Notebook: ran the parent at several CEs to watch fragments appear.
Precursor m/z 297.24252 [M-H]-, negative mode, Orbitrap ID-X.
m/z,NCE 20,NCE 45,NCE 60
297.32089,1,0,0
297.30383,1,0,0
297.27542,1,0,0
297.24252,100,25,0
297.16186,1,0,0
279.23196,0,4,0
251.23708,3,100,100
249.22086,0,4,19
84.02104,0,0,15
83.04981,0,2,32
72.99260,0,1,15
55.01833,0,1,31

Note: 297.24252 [C18H33O3-] is the top peak at low CE, replaced by 251.23708 [C17H31O-] once the energy is high.
Fragments	251.23708 C17H31O-; 84.02104 C4H4O2-; 83.04981 C5H7O-; 72.99260 C2HO3-; 55.01833 C3H3O-
Formula	C18H34O3
Smiles	CCCCCCCCC=CCCCCCCC(O)C(=O)O
Name	2-hydroxyoleic acid
